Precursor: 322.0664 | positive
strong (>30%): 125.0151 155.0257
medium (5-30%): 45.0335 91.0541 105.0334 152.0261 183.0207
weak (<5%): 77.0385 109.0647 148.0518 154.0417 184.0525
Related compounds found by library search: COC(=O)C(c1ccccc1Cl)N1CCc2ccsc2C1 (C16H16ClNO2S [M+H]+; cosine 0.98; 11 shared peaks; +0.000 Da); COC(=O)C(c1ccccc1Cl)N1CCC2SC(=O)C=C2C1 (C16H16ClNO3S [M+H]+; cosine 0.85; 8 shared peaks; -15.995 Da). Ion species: [M+H]+. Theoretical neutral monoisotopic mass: 321.0590. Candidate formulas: C7H18ClFN5O2PS (0.0 ppm), C10H15ClF3NO5 (+0.1 ppm), C16H16ClNO2S (+0.3 ppm), C11H13F2N3O4S (-1.1 ppm), C8H14F3N3O5S (-4.7 ppm); 36 CHNOPSFCl formulas within 5 ppm. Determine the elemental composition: C16H16ClNO2S. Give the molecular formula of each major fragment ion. 183.0207 C9H8ClO2+; 155.0257 C8H8ClO+; 152.0261 C8H7ClN+; 125.0151 C7H6Cl+; 45.0335 C2H5O+. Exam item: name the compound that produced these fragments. clopidogrel. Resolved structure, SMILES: COC(=O)C(c1ccccc1Cl)N1CCc2sccc2C1. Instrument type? Orbitrap ID-X. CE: NCE 60%.
